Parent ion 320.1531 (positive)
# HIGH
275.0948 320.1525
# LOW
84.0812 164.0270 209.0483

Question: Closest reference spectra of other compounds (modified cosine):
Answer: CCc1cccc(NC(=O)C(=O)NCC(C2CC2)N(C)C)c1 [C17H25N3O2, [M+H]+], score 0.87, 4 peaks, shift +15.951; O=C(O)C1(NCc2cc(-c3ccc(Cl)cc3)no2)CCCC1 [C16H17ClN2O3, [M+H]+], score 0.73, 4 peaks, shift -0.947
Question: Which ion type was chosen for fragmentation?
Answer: [M+H]+
Question: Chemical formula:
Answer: C17H22ClN3O
Question: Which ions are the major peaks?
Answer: 275.0948 C15H16ClN2O+; 209.0483 C10H10ClN2O+; 164.0270 C9H7ClN+
Question: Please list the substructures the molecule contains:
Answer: amide; tertiary amine; benzene ring; indole; aryl chloride
Question: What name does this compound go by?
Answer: 2-(5-chloro-1H-indol-3-yl)-N-[(1R,2R)-2-(dimethylamino)cyclopentyl]acetamide
Question: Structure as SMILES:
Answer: CN(C)C1CCCC1NC(=O)Cc1c[nH]c2ccc(Cl)cc12
Question: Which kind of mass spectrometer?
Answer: Bruker timsTOF Pro 2
Question: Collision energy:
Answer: 20 eV
Question: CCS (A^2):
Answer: 174.4
